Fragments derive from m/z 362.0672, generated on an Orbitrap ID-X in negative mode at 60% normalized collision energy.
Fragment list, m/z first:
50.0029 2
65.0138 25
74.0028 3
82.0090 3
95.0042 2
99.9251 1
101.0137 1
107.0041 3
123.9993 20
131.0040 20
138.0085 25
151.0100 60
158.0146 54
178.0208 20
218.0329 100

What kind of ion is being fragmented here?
[M-H]-
What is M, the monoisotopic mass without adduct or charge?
363.0743
Looking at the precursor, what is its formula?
C16H8F4N5O-
State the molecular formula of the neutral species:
C16H9F4N5O
RDBE:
13
Functional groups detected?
amide, nitrile, benzene ring, pyrazole, pyrimidine
Please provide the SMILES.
N#Cc1ccc(NC(=O)c2cc3nc(C(F)F)cc(C(F)F)n3n2)cc1
